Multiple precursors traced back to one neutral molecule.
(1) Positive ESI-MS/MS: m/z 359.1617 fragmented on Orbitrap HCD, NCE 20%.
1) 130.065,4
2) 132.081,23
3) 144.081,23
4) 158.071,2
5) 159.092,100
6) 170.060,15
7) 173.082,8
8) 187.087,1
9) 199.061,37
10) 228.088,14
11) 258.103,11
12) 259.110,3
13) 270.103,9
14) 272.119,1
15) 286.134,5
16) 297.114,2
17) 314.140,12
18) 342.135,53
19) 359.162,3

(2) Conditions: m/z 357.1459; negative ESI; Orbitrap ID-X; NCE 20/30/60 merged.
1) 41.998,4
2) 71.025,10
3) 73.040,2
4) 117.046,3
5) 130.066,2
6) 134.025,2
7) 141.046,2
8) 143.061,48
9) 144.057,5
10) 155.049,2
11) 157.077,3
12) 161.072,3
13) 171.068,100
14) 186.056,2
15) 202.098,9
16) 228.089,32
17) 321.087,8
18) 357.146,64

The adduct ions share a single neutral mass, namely 358.1544 from 359.1617 as [M+H]+, 358.1532 from 357.1459 as [M-H]-.
Which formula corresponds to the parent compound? C20H18N6O
Major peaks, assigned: from the [M+H]+ precursor, 342.135 C20H16N5O+, 199.061 C10H7N4O+, 159.092 C10H11N2+, 144.081 C10H10N+, 132.081 C9H10N+
Name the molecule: Rhosin
Give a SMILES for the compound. NC(Cc1c[nH]c2ccccc12)C(=O)NN=Cc1ccc2nccnc2c1
